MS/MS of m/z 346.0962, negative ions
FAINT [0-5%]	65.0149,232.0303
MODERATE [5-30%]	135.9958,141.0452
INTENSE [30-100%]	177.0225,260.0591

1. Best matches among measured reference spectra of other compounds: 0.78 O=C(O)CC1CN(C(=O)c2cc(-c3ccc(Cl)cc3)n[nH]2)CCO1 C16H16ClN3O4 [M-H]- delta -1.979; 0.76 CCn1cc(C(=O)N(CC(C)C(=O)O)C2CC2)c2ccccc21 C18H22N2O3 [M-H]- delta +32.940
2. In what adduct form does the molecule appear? [M-H]-
3. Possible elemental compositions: C17H18ClN3O3 (-0.6 ppm), C13H19FN3O5P (-3.3 ppm), C14H25Cl2F2NS (-5.2 ppm), C15H14F5N3O (-6.4 ppm), C13H24Cl2FNO4 (-9.1 ppm); 80 CHNOPSFCl formulas within 10 ppm
4. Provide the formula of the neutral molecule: C17H18ClN3O3
5. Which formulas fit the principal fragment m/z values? 260.0591 C13H11ClN3O-; 177.0225 C9H6ClN2-; 141.0452 C9H5N2-
6. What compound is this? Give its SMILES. C1CC1N(CC(C)C(=O)O)C(=O)c1cc(-c2ccccc2Cl)[nH]n1
7. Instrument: Bruker timsTOF Pro 2
8. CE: 40 eV
9. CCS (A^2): 184.4
